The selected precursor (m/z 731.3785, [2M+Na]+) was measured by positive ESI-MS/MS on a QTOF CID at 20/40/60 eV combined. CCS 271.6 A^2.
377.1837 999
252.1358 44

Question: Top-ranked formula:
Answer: C21H26N2O3
Question: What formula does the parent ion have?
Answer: C42H52N4NaO6+
Question: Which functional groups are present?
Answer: amide; benzene ring; pyridine; piperidine
Question: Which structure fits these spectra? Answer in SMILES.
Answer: Cc1ccc(C2CCCCN2C(=O)CCn2c(C)cc(O)cc2=O)cc1
